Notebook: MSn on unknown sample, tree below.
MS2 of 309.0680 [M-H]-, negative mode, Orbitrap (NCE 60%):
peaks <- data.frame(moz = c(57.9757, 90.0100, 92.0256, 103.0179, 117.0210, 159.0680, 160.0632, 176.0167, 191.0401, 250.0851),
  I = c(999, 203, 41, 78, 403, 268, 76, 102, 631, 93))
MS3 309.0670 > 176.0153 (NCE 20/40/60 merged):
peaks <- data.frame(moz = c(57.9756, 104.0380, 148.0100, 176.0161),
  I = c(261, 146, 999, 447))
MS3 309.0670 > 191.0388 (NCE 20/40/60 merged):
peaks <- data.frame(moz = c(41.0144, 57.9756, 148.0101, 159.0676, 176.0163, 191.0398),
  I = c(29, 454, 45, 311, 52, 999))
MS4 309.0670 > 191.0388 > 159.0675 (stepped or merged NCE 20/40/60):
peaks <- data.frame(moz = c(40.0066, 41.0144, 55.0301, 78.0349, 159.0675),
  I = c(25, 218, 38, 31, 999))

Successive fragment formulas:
C13H9N8S- -(C6H5N4)-> C7H4N4S-
C13H9N8S- -(C5H2N4)-> C8H7N4S- -(S)-> C8H7N4-
1. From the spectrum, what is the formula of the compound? C13H10N8S
2. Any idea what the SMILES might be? c1(Sc2ncc(C#N)c(N)n2)nnc(-c2ccncc2)n1C
